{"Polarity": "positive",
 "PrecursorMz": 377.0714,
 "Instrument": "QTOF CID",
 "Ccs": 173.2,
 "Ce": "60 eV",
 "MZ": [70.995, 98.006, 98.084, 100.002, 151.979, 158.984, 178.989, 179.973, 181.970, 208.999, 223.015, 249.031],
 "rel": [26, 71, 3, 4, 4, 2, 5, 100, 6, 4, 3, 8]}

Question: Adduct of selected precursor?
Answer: [M+H]+
Question: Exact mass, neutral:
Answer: 376.0639
Question: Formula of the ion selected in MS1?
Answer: C14H16F3N4OS2+
Question: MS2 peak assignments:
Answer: 249.031 C9H8F3N2OS+, 208.999 C6H4F3N2OS+, 179.973 C5HF3NOS+, 178.989 C5H2F3N2S+, 151.979 C4HF3NS+, 98.006 C4H4NS+
Question: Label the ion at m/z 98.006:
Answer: C4H4NS+
Question: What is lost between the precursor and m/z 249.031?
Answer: C5H8N2S
Question: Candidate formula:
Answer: C14H15F3N4OS2
Question: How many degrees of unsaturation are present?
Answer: 8
Question: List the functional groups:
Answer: amide; tertiary amine; thiazole; trifluoromethyl
Question: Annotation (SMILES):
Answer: O=C(c1csc(C(F)(F)F)n1)N1CCCN(Cc2cscn2)CC1
